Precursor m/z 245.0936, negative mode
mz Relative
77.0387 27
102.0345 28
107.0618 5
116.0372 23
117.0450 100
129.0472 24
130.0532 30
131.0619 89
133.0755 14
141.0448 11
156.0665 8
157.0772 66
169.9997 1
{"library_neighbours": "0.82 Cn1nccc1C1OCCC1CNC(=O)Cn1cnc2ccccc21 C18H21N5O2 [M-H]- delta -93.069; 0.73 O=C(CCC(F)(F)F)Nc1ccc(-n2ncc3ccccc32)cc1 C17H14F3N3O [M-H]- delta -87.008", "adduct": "[M-H]-", "formula": "C13H14N2O3", "fragments": "157.0772 C10H9N2-; 131.0619 C8H7N2-; 130.0532 C8H6N2-; 117.0450 C7H5N2-; 102.0345 C7H4N-", "smiles": "O=C(O)C1CC1C(=O)N1CCNc2ccccc21", "instrument": "Bruker timsTOF Pro 2", "collision_energy": "60 eV", "ccs": "170.8"}
